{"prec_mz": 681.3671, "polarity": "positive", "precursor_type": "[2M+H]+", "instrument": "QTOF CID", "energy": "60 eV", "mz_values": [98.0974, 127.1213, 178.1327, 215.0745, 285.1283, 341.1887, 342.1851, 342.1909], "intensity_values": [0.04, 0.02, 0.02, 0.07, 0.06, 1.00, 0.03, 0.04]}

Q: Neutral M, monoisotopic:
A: 340.1812
Q: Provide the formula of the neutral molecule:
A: C18H21FN6
Q: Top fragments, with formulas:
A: 341.1887 C18H22FN6+; 285.1283 C14H14FN6+; 215.0745 C11H8FN4+; 98.0974 C6H12N+
Q: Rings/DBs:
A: 11
Q: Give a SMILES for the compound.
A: n1c(N2CCN(C(C)C)CC2)ccc2nnc(-c3ccccc3F)n12
Q: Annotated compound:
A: 1-[3-(2-fluorophenyl)-[1,2,4]triazolo[4,3-b]pyridazin-6-yl]-4-(propan-2-yl)piperazine
